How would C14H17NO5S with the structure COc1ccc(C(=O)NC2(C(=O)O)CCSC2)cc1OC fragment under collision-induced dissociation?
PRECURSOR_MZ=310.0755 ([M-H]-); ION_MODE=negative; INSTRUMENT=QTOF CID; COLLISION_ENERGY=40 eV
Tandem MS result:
high, over 30%:
121.0296 [C7H5O2-], 136.0531 [C8H8O2-], 179.0711, 190.0506 [C10H8NO3-], 220.0972 [C12H14NO3-]
mid, 5 to 30%:
122.0376 [C7H6O2-], 137.0606 [C8H9O2-], 164.0478 [C9H8O3-], 175.0273 [C9H5NO3-], 189.0436 [C10H7NO3-], 204.0661 [C11H10NO3-], 205.0744 [C11H11NO3-]
low, up to 5%:
107.0136, 119.0511 [C8H7O-], 180.0676 [C9H10NO3-]
